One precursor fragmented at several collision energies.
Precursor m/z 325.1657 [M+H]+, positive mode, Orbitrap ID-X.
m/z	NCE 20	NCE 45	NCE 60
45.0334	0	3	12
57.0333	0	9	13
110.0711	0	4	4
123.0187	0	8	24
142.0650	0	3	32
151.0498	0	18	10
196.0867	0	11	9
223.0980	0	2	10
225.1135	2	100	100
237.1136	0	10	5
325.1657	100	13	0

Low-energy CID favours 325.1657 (C18H21N4O2+), whereas high-energy CID favours 225.1135 (C13H13N4+).
Determine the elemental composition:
C18H20N4O2
Compound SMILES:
n1c(-c2ccccc2)cc(N(C)CC2COCCO2)n2nccc12
